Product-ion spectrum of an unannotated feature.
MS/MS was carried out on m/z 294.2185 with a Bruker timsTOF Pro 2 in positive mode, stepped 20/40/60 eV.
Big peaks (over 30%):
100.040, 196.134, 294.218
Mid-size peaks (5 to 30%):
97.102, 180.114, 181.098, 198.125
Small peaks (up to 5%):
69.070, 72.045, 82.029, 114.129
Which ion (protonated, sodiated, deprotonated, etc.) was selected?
[M+H]+
Chemical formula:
C16H27N3O2
Structure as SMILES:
C1(NC(=O)CCc2nc(C(C)(C)C)no2)CCCCC1C
Library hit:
3-(3-tert-butyl-1,2,4-oxadiazol-5-yl)-N-(2-methylcyclohexyl)propanamide
